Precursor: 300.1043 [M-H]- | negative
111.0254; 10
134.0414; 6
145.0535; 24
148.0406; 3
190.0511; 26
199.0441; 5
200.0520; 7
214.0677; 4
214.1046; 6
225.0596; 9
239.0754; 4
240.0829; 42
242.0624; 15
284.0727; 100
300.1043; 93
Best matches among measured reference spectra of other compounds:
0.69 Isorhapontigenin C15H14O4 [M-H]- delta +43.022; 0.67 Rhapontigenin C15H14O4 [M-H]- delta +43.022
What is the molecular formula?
C17H16FNO3
Assign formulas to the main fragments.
284.0727 C16H11FNO3-; 240.0829 C15H11FNO-; 190.0511 C10H8NO3-
Key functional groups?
ketone, benzene ring, pyridine, aryl fluoride
Assigned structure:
c1cc(F)ccc1-n1c2c(c(O)cc1=O)C(=O)CC(C)(C)C2
Instrument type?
Orbitrap ID-X, MSn scans merged into one pseudo-MS2
Collision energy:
NCE 20/40/60 merged
